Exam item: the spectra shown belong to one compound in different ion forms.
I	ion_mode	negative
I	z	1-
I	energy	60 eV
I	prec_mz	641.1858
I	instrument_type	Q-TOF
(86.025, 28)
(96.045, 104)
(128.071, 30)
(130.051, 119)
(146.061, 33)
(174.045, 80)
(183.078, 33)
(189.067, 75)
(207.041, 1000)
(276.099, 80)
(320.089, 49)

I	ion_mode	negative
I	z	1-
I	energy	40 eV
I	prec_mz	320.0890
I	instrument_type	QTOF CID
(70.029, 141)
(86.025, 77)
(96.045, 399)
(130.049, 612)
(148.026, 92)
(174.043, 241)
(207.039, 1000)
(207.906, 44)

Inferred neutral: 321.0965 from 641.1858 as [2M-H]-, 321.0963 from 320.0890 as [M-H]-
1. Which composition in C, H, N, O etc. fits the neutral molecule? C14H15N3O6
2. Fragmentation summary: from the [2M-H]- precursor, 320.089 C14H14N3O6-, 276.099 C13H14N3O4-, 207.041 C9H7N2O4-, 130.051 C5H8NO3-, 96.045 C5H6NO-
3. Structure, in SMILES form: O=C(O)C1COCCN1C(=O)CCc1nc(-c2ccco2)no1
